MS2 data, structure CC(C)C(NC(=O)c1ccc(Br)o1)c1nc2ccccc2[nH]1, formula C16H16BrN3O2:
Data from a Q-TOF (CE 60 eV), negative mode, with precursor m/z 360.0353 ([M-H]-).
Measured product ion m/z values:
major: m/z 78.919 / 131.063 / 171.093
moderate: m/z 117.046
CCS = 190.6
